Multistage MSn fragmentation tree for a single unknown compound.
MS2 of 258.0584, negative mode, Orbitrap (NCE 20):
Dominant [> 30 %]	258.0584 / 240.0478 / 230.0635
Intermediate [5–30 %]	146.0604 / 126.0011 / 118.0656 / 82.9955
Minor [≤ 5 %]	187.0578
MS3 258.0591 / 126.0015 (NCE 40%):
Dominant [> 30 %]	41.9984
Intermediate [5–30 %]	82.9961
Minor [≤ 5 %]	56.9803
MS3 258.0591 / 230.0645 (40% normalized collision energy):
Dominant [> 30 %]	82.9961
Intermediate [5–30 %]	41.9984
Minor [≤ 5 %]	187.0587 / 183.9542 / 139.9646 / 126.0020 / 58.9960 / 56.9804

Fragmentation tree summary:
C14H12NO2S-, minus C9H8O gives C5H4NOS-
C14H12NO2S-, minus CO gives C13H12NOS-
Adduct: [M-H]-
Formula: C14H13NO2S
Smiles: O=C(NC1c2ccccc2CC1O)c1ccsc1
